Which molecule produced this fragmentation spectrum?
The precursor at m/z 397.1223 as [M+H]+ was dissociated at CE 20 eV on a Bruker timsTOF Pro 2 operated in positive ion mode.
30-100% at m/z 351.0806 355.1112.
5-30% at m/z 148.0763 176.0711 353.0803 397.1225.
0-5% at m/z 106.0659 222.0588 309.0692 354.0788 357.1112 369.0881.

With [M+H]+ as the ion type, we get M = 397.1223 - 1.0073 = 396.1150.
Considering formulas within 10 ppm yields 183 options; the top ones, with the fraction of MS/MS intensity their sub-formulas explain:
C14H17F5N6S -1.3 ppm, 95%
C12H22FN6O4PS +1.3 ppm, 98%
C21H20N2O4S +1.6 ppm, 98%
C13H16N8O7 +2.1 ppm, 100%
Equal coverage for C21H20N2O4S and C13H16N8O7 in the MS/MS; the formula we report is C21H20N2O4S (+1.6 ppm, RDBE 13).
Key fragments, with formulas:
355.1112 C19H19N2O3S+, loss of ketene (C2H2O)
351.0806 C19H15N2O3S+, loss of ethanol (C2H6O)
309.0692 C17H13N2O2S+, loss of C4H8O2
222.0588 C11H12NO2S+, loss of C10H9NO2
176.0711 C10H10NO2+, loss of C11H11NO2S
148.0763 C9H10NO+, loss of C12H11NO3S
106.0659 C7H8N+, loss of C14H13NO4S
Conclusion: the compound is CCOC(=O)c1cc2cc(NC(=O)Cc3ccc(NC(C)=O)cc3)ccc2s1, formula C21H20N2O4S.
